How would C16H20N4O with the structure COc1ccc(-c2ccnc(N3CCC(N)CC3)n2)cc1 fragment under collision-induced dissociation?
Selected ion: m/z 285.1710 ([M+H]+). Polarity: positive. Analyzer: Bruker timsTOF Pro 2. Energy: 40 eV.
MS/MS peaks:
121.0650 / 29, 158.0601 / 24, 171.0798 / 32, 185.0714 / 229 (C11H9N2O+), 187.0851 / 40 (C11H11N2O+), 197.0942 / 59, 199.0749 / 86 (C11H9N3O+), 202.0979 / 28 (C11H12N3O+), 214.0978 / 1000 (C12H12N3O+), 225.0897 / 91 (C13H11N3O+), 225.1266 / 55, 240.1134 / 394 (C14H14N3O+), 252.1131 / 31 (C15H14N3O+), 253.1207 / 95 (C15H15N3O+), 268.1442 / 170 (C16H18N3O+)
CCS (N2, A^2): 170.4
